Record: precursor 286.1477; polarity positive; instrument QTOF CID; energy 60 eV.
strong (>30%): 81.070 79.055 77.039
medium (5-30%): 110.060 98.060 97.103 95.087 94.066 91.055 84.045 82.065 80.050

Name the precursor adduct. [M+H]+. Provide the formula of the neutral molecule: C14H23NO3S. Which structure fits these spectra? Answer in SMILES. CC1(C)CCCC1C(=O)N1CC(C2CS(=O)(=O)C2)C1.
